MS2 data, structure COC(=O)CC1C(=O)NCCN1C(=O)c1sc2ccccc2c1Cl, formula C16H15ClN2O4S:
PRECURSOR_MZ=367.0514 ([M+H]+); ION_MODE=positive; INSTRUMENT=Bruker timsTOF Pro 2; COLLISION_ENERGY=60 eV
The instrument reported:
medium (5–30 %)	123.0001; 132.0033
strong (> 30 %)	166.9724; 194.9673
